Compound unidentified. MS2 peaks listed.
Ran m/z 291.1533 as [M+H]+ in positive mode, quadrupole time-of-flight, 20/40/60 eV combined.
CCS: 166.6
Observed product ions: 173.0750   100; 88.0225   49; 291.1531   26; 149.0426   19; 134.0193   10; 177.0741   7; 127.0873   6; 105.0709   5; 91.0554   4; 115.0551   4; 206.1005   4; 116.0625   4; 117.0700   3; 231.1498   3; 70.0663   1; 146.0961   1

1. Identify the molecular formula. C16H22N2OS
2. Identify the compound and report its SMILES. CC1SCCN(CC(=O)NC2CC2)C1c1ccccc1
3. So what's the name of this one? N-cyclopropyl-2-(2-methyl-3-phenylthiomorpholin-4-yl)acetamide
